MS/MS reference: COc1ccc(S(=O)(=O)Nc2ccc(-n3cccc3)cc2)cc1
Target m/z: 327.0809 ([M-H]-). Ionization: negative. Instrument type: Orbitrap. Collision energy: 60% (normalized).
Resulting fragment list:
248.0945 100
221.0837 50
247.0867 31
181.0524 19
108.0210 18
208.0758 12
195.0918 10
157.0763 6 C10H9N2-
